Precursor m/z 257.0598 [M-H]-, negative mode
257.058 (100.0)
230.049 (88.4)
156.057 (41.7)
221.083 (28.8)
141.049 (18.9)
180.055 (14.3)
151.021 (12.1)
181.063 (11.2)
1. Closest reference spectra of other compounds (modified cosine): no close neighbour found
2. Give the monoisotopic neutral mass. 258.0672
3. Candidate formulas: C13H11ClN4 (-0.6 ppm), C9H12FN4O2P (-4.3 ppm), C16H9F3 (+5.6 ppm), C14H6N6 (+6.5 ppm), C10H11FN2O5 (+7.3 ppm); 35 CHNOPSFCl formulas within 10 ppm
4. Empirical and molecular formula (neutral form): C13H11ClN4
5. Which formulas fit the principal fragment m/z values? 221.083 C13H9N4-
6. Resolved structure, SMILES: Nc1ccc2[nH]c(Cc3cccc(Cl)c3)nc2n1
7. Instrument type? Bruker timsTOF Pro 2
8. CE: 40 eV
9. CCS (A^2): 172.0
